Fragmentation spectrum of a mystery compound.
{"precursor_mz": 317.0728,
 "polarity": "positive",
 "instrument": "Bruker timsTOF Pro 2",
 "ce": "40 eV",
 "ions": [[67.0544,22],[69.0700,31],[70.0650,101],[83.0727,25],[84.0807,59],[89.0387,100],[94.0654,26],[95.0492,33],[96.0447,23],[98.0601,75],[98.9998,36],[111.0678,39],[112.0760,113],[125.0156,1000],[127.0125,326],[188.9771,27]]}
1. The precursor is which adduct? [M+H]+
2. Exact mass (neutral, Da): 316.0648
3. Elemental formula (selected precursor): C13H18ClN2O3S+
4. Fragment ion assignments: 125.0156 C7H6Cl+, 112.0760 C6H10NO+, 98.0601 C5H8NO+, 89.0387 C7H5+, 70.0650 C4H8N+
5. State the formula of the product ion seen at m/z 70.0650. C4H8N+
6. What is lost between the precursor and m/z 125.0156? C6H12N2O3S
7. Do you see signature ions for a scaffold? 125.0156 = chlorobenzyl; 70.0650 = pyrrolinium (proline/pyrrolidine immonium)
8. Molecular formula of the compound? C13H17ClN2O3S
9. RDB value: 6
10. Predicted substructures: lactam, sulfonamide, benzene ring, aryl chloride
11. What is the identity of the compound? 3-chloro-2-methyl-N-[(2-methyl-5-oxopyrrolidin-2-yl)methyl]benzene-1-sulfonamide
12. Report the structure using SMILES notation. Cc1c(Cl)cccc1S(=O)(=O)NCC1(C)CCC(=O)N1
